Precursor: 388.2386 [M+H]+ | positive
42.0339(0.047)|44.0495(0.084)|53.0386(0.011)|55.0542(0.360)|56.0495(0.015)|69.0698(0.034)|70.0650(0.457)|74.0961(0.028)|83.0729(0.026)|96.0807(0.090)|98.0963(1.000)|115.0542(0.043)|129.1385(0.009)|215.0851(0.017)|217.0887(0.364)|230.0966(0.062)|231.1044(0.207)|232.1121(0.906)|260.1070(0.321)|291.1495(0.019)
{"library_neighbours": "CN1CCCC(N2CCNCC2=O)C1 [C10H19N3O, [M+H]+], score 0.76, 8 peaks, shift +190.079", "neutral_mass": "387.2311", "formula": "C25H29N3O", "smiles": "C1CC(N(C)C(=O)Cc2c(C)nc3ccccc3c2-c2ccccc2)CCN1C", "instrument": "Orbitrap ID-X", "collision_energy": "60% (normalized)"}
